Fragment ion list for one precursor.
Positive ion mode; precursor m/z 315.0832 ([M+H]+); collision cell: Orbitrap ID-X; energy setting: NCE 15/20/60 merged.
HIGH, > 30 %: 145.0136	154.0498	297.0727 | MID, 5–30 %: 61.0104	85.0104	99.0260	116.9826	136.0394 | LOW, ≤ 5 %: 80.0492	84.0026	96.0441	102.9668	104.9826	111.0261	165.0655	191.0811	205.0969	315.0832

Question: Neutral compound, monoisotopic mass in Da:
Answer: 314.0759
Question: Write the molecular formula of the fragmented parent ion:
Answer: C13H19N2O3S2+
Question: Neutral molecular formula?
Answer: C13H18N2O3S2
Question: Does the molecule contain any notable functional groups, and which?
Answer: amide, alcohol, thioether, pyridine
Question: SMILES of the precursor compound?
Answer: C(=O)(NCC1(O)CSCCSC1)c1cccn(C)c1=O
